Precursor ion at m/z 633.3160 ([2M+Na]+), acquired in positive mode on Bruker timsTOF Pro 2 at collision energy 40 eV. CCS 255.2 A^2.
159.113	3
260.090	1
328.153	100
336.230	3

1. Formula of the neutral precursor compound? C17H23NO4
2. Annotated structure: O(CC=C(C)C)c1cccc(C(=O)NCC2(O)CCOC2)c1
